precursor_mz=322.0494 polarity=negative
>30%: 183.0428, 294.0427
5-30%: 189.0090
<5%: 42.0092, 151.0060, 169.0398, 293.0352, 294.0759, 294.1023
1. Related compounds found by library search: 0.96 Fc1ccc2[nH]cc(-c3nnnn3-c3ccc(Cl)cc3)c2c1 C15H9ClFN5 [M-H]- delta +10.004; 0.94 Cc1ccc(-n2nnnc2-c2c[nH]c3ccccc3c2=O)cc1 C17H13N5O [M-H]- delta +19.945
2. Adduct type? [M-H]-
3. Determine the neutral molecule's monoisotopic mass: 323.0574
4. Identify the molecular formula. C16H10ClN5O
5. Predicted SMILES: N#CC(C(=O)c1ccccc1)c1nnnn1-c1ccc(Cl)cc1
6. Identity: 2-[1-(4-chlorophenyl)-1H-tetraazol-5-yl]-3-oxo-3-phenylpropanenitrile
7. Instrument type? Orbitrap ID-X
8. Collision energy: NCE 30%
